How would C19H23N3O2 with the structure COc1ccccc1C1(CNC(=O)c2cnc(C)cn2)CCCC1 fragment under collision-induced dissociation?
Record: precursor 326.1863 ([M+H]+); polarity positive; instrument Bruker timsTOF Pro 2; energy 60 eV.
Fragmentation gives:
TALL: 91.055 [C7H7+]
MEDIUM: 93.045 [C5H5N2+], 121.065 [C8H9O+]
SHORT: 77.039 [C6H5+], 79.055 [C6H7+], 81.070 [C6H9+]
Ion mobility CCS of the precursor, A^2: 175.2
